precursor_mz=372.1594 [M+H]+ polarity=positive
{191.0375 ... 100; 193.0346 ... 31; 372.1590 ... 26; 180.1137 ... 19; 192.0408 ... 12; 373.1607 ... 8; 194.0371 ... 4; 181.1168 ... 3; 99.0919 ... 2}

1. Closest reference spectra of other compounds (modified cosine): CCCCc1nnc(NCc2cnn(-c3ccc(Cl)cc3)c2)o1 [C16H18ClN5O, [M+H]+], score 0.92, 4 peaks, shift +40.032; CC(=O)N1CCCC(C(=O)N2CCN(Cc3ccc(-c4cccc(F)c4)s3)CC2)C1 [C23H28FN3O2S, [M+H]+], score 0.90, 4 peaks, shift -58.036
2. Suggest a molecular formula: C19H22ClN5O
3. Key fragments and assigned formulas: 191.0375 C10H8ClN2+, 180.1137 C9H14N3O+
4. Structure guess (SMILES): C1CN(Cc2cnn(-c3ccc(Cl)cc3)c2)CCN1Cc1cc(C)on1
5. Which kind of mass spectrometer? Bruker timsTOF Pro 2
6. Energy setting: 20 eV
7. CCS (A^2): 191.8
